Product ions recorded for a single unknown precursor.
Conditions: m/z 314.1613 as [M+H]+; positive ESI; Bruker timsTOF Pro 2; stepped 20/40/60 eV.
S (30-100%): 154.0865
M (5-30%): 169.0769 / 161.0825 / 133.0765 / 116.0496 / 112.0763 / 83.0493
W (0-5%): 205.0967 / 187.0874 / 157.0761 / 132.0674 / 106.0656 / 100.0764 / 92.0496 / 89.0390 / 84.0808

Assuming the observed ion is [M+H]+, M is 314.1613 - 1.0073 = 313.1540 Da.
Considering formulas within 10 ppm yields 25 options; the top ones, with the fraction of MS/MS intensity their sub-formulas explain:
C16H19N5O2 +0.5 ppm, 100%
C13H20FN5O3 -3.2 ppm, 94%
C14H24N3O3P -4.8 ppm, 94%
C15H24ClN3O2 -5.4 ppm, 89%
Best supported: C16H19N5O2, mass error +0.5 ppm, RDBE 10.
Assign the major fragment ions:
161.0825 C8H9N4+, loss of C8H11NO2
154.0865 C8H12NO2+, loss of C8H8N4
133.0765 C8H9N2+, loss of C8H11N3O2
112.0763 C6H10NO+, loss of C10H10N4O
83.0493 C5H7O+, loss of C11H13N5O
Fragment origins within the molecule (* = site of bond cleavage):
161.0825 *Nc1ccccc1-n1ccnn1
154.0865 *C(=O)CCNC(=O)C1CCC1
112.0763 *CNC(=O)C1CCC1
83.0493 *C(=O)C1CCC1
Structure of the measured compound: 3-(cyclobutylformamido)-N-[2-(1H-1,2,3-triazol-1-yl)phenyl]propanamide, C16H19N5O2, O=C(CCNC(=O)C1CCC1)Nc1ccccc1-n1ccnn1.
